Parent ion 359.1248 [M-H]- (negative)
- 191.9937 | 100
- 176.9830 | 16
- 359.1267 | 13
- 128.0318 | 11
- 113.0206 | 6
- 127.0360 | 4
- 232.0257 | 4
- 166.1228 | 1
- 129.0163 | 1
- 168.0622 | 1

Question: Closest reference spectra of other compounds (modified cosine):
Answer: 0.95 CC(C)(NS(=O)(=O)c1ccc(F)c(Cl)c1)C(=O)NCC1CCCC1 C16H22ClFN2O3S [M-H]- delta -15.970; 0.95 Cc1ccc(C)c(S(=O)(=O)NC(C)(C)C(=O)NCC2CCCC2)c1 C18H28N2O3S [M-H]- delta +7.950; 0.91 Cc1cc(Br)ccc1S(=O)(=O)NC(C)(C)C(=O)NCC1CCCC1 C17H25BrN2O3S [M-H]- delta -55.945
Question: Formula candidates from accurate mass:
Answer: C16H22F2N2O3S (+0.4 ppm), C15H24ClF3O4 (+1.5 ppm), C16H25O7P (-4.8 ppm), C11H25N2O9P (+6.4 ppm); 94 CHNOPSFCl formulas within 10 ppm
Question: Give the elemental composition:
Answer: C16H22F2N2O3S
Question: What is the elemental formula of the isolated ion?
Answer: C16H21F2N2O3S-
Question: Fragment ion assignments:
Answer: 232.0257 C9H8F2NO2S-; 191.9937 C6H4F2NO2S-; 176.9830 C6H3F2O2S-; 113.0206 C6H3F2-
Question: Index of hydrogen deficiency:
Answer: 6
Question: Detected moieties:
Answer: amide; sulfonamide; benzene ring; aryl fluoride
Question: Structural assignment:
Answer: CC(C)(NS(=O)(=O)c1ccc(F)c(F)c1)C(=O)NCC1CCCC1
Question: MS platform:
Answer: Bruker timsTOF Pro 2
Question: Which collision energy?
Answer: 40 eV
Question: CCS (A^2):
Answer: 182.5
